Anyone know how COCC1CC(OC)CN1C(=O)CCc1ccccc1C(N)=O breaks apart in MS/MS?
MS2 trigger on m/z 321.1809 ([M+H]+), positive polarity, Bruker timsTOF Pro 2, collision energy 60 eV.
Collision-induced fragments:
30-100%:
103.0548, 131.0499
5-30%:
77.0394, 130.0659, 82.0658, 114.0920, 159.0444, 148.0766, 80.0503
0-5%:
105.0700, 102.0469, 116.0497
